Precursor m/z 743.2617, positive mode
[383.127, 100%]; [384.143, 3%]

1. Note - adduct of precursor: [2M+Na]+
2. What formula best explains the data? C16H20N6O2S
3. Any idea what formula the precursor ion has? C32H40N12NaO4S2+
4. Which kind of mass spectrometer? Bruker timsTOF Pro 2
5. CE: 20/40/60 eV combined
6. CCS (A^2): 265.8
